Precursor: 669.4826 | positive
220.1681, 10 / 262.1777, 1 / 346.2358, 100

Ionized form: [2M+Na]+. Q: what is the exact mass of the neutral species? 323.2460. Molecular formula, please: C19H33NO3. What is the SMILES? C1CCC(O)(CC(=O)N(CC2CCCO2)C2CCC(C)CC2)C1. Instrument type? Bruker timsTOF Pro 2. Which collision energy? 60 eV. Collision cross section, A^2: 268.8.
